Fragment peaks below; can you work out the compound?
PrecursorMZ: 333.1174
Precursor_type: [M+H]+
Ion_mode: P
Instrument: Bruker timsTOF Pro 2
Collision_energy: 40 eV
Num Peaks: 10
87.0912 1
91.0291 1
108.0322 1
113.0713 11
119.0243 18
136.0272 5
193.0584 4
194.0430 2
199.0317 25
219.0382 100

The [M+H]+ assignment implies a neutral mass of 333.1174 - 1.0073 = 332.1101 Da.
Entry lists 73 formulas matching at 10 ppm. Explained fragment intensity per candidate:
C13H15F3N4O3 +1.5 ppm, 100%
C11H12N10O3 +2.2 ppm, 100%
C11H20N6O2S2 +3.6 ppm, 100%
C16H14F2N4O2 +4.9 ppm, 100%
Spectrum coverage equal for C13H15F3N4O3 and C11H12N10O3. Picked C13H15F3N4O3, +1.5 ppm, RDBE 7.
Product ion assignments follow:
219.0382 C8H6F3N2O2+, loss of C5H10N2O
199.0317 C8H5F2N2O2+, loss of C5H11FN2O
193.0584 C7H8F3N2O+, loss of C6H8N2O2
136.0272 C6H4N2O2+, loss of C7H12F3N2O
119.0243 C6H3N2O+, loss of C7H13F3N2O2
113.0713 C5H9N2O+, loss of C8H7F3N2O2
Annotation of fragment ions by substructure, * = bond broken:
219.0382 *C(=O)Nc1ccnc(OCC(F)(F)F)c1
193.0584 *Nc1ccnc(OCC(F)(F)F)c1
136.0272 *Oc1cc(NC(*)=O)ccn1
119.0243 *C(=O)Nc1ccnc(*)c1
What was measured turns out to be CC1C(=O)NCCN1C(=O)Nc1ccnc(OCC(F)(F)F)c1, i.e. C13H15F3N4O3.
